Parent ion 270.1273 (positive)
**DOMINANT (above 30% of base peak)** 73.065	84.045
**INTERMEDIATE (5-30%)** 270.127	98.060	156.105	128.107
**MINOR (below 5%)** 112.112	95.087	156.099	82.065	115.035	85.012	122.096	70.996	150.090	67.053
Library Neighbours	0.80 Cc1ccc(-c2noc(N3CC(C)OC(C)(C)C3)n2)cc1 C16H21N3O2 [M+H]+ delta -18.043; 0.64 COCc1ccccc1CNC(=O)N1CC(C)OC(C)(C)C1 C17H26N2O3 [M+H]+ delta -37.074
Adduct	[M+H]+
Formula	C12H19N3O2S
Rdbe	5
Smiles	CCc1nnsc1C(=O)N1CC(C)OC(C)(C)C1
Instrument	Bruker timsTOF Pro 2
Collision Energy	40 eV
Ccs	163.1
